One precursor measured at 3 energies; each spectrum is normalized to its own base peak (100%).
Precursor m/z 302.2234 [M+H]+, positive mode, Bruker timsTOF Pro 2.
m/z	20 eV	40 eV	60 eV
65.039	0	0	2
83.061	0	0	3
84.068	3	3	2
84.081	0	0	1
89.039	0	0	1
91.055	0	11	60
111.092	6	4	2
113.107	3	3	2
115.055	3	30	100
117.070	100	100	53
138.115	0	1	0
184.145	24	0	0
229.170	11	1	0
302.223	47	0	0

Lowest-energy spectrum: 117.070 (C9H9+) on top. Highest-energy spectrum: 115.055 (C9H7+) on top.
Which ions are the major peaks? 229.170 C15H21N2+, 184.145 C9H18N3O+, 117.070 C9H9+, 115.055 C9H7+, 91.055 C7H7+
Which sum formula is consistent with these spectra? C18H27N3O
Which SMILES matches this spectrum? c1ccccc1C=CCN1CCN(C(C)C(=O)NCC)CC1
